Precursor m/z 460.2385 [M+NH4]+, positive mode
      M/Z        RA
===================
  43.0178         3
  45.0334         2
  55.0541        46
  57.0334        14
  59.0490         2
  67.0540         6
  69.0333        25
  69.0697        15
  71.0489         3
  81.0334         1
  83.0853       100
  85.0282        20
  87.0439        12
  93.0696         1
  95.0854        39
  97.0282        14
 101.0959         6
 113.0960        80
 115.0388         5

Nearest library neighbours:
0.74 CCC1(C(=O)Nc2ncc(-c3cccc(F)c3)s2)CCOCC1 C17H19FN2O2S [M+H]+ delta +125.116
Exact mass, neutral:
442.2050
Based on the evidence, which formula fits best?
C18H34O12
Which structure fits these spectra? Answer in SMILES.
CC(C)C(O)(CO)CCOC1OC(COC2OCC(O)(CO)C2O)C(O)C(O)C1O
Instrument:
Orbitrap ID-X
Energy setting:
NCE 60
